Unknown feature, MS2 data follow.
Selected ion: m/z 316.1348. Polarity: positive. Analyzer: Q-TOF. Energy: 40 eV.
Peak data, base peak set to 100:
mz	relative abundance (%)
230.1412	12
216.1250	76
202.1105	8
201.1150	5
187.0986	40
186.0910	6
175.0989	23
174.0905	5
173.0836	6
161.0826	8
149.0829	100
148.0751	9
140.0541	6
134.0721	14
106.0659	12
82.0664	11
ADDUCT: [M+H]+
NEUTRAL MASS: 315.1266
PRECURSOR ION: C14H18N7S+
FRAGMENTS: 230.1412 C12H16N5+, 216.1250 C11H14N5+, 187.0986 C10H11N4+, 175.0989 C9H11N4+, 149.0829 C7H9N4+, 148.0751 C7H8N4+, 134.0721 C7H8N3+, 82.0664 C5H8N+
FORMULA: C14H17N7S
RDBE: 10
GROUPS: tertiary amine; pyrrolidine; imidazole
NAME: N-{2-methylimidazo[1,2-b]pyridazin-6-yl}-1-[(1,2,3-thiadiazol-4-yl)methyl]pyrrolidin-3-amine
SMILES: Cc1cn2nc(NC3CCN(Cc4csnn4)C3)ccc2n1
